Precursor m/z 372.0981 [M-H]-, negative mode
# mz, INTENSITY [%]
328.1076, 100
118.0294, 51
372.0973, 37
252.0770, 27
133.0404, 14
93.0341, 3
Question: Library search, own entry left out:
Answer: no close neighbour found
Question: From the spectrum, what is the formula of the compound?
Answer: C21H15N3O4
Question: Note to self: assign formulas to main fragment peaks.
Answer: 328.1076 C20H14N3O2-, 252.0770 C14H10N3O2-
Question: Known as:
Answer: Deferasirox
Question: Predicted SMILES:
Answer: O=C(O)c1ccc(-n2nc(-c3ccccc3O)nc2-c2ccccc2O)cc1
Question: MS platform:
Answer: Orbitrap ID-X
Question: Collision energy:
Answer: NCE 20/30/60 merged
